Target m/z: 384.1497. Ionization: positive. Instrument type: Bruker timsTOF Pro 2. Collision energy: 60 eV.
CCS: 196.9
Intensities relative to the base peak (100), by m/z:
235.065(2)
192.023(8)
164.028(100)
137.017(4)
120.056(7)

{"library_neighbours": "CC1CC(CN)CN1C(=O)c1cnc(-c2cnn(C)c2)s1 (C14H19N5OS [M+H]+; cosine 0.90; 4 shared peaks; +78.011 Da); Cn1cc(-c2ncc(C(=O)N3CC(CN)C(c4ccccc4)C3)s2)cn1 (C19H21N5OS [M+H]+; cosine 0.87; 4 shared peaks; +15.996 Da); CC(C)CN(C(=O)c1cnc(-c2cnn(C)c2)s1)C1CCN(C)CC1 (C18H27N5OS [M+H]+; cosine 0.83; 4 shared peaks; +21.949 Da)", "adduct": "[M+H]+", "candidate_formulas": "C19H21N5O2S (+2.2 ppm), C18H23ClF5N (-3.9 ppm), C18H25NO6S (+5.7 ppm); 99 CHNOPSFCl formulas within 10 ppm", "formula": "C19H21N5O2S", "fragments": "192.023 C8H6N3OS+; 164.028 C7H6N3S+; 137.017 C6H5N2S+", "groups": "amide; methoxy; secondary amine; benzene ring; piperazine; pyrazole; thiazole", "smiles": "COc1ccccc1C1CNCCN1C(=O)c1cnc(-c2cnn(C)c2)s1"}
